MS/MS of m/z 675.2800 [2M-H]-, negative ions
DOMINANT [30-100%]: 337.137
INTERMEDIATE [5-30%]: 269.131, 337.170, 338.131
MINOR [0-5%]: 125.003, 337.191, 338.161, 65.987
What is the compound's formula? C17H20F2N2O3. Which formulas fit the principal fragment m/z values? 337.137 C17H19F2N2O3-. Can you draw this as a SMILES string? O=C1Cc2cc(CCCC(=O)N3CCC(OC(F)F)C3)ccc2N1. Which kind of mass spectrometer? Bruker timsTOF Pro 2. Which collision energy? stepped 20/40/60 eV. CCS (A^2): 245.6.
